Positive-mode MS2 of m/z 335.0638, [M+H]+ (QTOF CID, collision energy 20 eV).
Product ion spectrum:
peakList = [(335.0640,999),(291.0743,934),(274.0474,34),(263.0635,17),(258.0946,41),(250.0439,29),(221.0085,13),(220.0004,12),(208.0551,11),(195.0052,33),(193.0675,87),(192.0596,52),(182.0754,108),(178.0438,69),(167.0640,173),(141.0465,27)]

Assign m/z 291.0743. C13H15N4S2+. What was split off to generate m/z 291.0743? CO2. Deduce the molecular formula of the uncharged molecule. C14H14N4O2S2. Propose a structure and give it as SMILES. CN(c1nc(Cn2nc(-c3cccs3)oc2=O)cs1)C1CC1.
